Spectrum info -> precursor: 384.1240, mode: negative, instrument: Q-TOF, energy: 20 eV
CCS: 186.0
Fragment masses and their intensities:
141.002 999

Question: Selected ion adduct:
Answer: [M+HCOO]-
Question: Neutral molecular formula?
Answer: C15H21N3O4S
Question: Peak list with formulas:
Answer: 141.002 C6H5O2S-
Question: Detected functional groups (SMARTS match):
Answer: amide, sulfonamide, benzene ring, pyrrolidine
Question: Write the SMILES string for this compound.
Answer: CN(CC(=O)N1CCC(C)(C(N)=O)C1)S(=O)(=O)c1ccccc1
